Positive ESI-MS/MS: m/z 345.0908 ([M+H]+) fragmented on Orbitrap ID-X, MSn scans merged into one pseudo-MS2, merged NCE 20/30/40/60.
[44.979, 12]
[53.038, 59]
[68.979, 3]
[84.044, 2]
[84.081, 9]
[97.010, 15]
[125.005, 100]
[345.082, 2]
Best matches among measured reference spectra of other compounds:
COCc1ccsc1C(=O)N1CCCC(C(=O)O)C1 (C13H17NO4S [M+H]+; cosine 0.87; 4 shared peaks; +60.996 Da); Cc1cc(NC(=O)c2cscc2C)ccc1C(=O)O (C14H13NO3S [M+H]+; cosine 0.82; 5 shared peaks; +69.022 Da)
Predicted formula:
C17H16N2O4S
Suggested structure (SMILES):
Cc1ccc(C(=O)CC2(O)C(=O)N(CC(N)=O)c3ccccc32)s1
Give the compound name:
2-{3-hydroxy-3-[2-(5-methylthiophen-2-yl)-2-oxoethyl]-2-oxo-2,3-dihydro-1H-indol-1-yl}acetamide
